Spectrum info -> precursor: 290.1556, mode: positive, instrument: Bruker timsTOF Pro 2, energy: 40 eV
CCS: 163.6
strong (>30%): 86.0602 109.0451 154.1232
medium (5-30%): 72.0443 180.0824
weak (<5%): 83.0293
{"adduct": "[M+H-H2O]+", "formula": "C17H22FNO3", "fragments": "154.1232 C9H16NO+; 109.0451 C7H6F+; 86.0602 C4H8NO+", "diagnostic_ions": "109.0451 = fluorobenzyl", "smiles": "O=C(Cc1ccc(F)cc1)N1CCOCC1C1CCCC1O"}
